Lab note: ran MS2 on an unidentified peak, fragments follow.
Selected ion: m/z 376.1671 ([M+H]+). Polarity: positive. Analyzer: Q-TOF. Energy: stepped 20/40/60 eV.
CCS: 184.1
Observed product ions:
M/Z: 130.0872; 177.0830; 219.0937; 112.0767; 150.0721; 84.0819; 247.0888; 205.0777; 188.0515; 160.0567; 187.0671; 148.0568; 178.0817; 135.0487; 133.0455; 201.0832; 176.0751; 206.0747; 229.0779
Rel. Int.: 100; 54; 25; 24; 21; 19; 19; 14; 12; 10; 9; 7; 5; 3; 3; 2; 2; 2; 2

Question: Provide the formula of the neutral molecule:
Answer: C19H22FN3O4
Question: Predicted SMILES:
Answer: CC(=O)NC(Cc1c[nH]c2cc(F)ccc12)C(=O)N1CCCC(C(=O)O)C1
